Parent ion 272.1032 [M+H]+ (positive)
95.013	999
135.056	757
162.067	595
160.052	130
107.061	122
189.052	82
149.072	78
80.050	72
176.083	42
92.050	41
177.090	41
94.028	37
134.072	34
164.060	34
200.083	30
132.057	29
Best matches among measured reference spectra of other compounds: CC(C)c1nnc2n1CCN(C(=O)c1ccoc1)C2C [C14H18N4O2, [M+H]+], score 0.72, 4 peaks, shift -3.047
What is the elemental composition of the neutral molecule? C14H13N3O3
Write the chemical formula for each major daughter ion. 162.067 C8H8N3O+, 160.052 C8H6N3O+, 95.013 C5H3O2+
Present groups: amide; benzene ring; furan; imidazole
Resolved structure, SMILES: Cn1c(=O)n(C)c2cc(NC(=O)c3ccco3)ccc21
Title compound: N-(1,3-dimethyl-2-oxo-2,3-dihydro-1H-1,3-benzodiazol-5-yl)furan-2-carboxamide
Which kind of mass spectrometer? Bruker timsTOF Pro 2
Collision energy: 60 eV
CCS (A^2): 164.4
